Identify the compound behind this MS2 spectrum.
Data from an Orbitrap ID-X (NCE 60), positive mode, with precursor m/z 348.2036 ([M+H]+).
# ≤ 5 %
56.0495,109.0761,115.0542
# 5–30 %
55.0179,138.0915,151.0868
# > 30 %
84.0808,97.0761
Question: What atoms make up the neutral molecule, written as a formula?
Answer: C17H25N5O3
Question: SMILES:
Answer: c1(COC2CCCN(C(=O)CCn3nc(C)cc3C)C2)nc(C)no1
Question: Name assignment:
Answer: 3-(3,5-DIMETHYL-1H-PYRAZOL-1-YL)-1-{3-[(3-METHYL-1,2,4-OXADIAZOL-5-YL)METHOXY]PIPERIDIN-1-YL}PROPAN-1-ONE
